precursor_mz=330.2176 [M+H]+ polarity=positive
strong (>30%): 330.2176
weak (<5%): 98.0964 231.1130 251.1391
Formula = C19H27N3O2
Rdbe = 8
Smiles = O=C(c1cncc(C(=O)N2CCCCCC2)c1)N1CCCCCC1
Instrument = Orbitrap ID-X
Collision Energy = NCE 20
